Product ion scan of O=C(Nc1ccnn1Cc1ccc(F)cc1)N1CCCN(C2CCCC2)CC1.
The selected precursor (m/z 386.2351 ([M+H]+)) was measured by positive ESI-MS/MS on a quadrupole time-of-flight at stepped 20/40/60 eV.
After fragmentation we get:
# BIG PEAKS (30-100%)
109.046 [C7H6F+], 169.171 [C10H21N2+]
# MID-SIZE PEAKS (5-30%)
101.108 [C5H13N2+], 386.236 [C21H29FN5O+]
# SMALL PEAKS (0-5%)
167.119 [C9H15N2O+], 218.074 [C11H9FN3O+]
Ion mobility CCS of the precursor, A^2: 187.0
